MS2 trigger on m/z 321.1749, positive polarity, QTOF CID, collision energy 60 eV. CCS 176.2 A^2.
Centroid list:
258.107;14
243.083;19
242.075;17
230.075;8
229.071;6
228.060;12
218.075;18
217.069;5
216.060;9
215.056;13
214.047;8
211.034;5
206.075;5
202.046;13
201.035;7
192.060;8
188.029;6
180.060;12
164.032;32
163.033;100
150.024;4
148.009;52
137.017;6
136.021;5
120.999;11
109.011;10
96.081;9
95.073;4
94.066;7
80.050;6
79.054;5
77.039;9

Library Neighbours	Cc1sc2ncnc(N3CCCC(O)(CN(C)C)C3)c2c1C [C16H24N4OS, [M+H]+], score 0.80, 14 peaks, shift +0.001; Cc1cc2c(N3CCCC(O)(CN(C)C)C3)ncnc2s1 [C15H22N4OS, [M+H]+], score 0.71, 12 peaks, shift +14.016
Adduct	[M+H]+
Candidate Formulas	C16H24N4OS (+1.7 ppm), C13H22F6N2 (-3.4 ppm), C8H20F4N8O (-6.2 ppm), C9H21FN10S (+6.5 ppm), C17H25N2O2P (+7.1 ppm); 26 CHNOPSFCl formulas within 10 ppm
Formula	C16H24N4OS
Fragments	218.075 C11H12N3S+; 163.033 C8H7N2S+; 148.009 C7H4N2S+
Smiles	c1c(CC)sc2ncnc(N3CCCC(O)(CN(C)C)C3)c12
